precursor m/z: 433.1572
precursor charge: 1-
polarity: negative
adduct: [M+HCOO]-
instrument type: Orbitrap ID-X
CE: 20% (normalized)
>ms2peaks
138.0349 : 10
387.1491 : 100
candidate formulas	C24H21FN2O2 (+0.7 ppm), C14H28O12 (+2.4 ppm), C19H22ClFN6 (+3.0 ppm), C14H27F3N4OS2 (+3.0 ppm); 58 CHNOPSFCl formulas within 5 ppm
formula	C24H21FN2O2
smiles	COc1ccc(C(CNC(=O)c2ccc(F)cc2)c2c[nH]c3ccccc23)cc1
